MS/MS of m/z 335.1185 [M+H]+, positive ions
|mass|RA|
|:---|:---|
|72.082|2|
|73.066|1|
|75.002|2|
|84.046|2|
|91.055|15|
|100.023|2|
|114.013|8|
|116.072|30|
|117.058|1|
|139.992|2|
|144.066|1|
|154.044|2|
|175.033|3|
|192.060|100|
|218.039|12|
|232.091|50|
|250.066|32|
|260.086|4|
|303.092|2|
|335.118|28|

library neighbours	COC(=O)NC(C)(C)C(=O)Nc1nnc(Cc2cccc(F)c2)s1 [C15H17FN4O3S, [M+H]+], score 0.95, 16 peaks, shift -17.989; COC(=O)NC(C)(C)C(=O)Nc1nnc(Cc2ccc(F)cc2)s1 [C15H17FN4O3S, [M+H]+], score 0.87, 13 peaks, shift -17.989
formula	C15H18N4O3S
fragments	232.091 C12H14N3S+; 218.039 C10H8N3OS+; 192.060 C9H10N3S+; 116.072 C5H10NO2+; 91.055 C7H7+
smiles	COC(=O)NC(C)(C)C(=O)Nc1nnc(Cc2ccccc2)s1
name	methyl N-{1-[(5-benzyl-1,3,4-thiadiazol-2-yl)carbamoyl]-1-methylethyl}carbamate
instrument	Bruker timsTOF Pro 2
collision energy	20/40/60 eV combined
ccs	180.2
